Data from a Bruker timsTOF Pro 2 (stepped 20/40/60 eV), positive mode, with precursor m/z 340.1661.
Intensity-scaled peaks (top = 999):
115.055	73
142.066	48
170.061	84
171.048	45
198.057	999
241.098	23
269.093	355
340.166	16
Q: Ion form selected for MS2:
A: [M+H]+
Q: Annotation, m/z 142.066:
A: C10H8N+
Q: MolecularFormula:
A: C19H21N3O3
Q: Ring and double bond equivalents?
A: 11
Q: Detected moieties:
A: amide, benzene ring, pyridine, pyrrolidine
Q: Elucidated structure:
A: CN(CC(=O)N1CCCC1)C(=O)c1ccccc1Oc1cccnc1
Q: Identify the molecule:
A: N-methyl-N-[2-oxo-2-(pyrrolidin-1-yl)ethyl]-2-(pyridin-3-yloxy)benzamide
